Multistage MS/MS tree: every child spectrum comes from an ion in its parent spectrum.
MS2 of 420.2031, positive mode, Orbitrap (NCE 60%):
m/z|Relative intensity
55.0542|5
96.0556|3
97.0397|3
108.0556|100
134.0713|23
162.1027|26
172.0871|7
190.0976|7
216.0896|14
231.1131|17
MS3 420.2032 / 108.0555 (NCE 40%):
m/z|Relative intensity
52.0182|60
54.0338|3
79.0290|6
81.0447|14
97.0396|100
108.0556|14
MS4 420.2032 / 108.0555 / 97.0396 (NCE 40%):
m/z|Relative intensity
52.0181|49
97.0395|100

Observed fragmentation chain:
C23H26N5O3+, minus C18H20N2O3 gives C5H6N3+
- Which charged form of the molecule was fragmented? [M+H]+
- Proposed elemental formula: C23H25N5O3
- Deduced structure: COc1cc(OC)cc(-c2cccc(NC(=O)C3CCN(c4cnccn4)CC3)n2)c1
